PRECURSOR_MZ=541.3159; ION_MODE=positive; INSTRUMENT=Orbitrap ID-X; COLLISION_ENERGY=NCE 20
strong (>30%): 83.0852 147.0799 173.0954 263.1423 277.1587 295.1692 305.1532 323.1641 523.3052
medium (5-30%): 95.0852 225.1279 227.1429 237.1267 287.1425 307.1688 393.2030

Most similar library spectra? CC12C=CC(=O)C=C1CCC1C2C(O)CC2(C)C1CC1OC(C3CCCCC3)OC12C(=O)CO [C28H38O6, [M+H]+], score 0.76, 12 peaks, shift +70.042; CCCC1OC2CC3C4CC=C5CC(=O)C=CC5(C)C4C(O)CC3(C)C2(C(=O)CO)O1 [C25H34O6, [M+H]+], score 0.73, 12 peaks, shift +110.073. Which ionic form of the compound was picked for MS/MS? [M+H]+. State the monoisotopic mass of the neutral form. 540.3087. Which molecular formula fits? C32H44O7. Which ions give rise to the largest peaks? 323.1641 C21H23O3+; 305.1532 C21H21O2+; 83.0852 C6H11+. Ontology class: Steroids and steroid derivatives / Pregnane steroids. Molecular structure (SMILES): CC(C)C(=O)OCC(=O)C12OC(C3CCCCC3)OC1CC1C3CCC4=CC(=O)C=CC4(C)C3C(O)CC12C. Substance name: Ciclesonide.
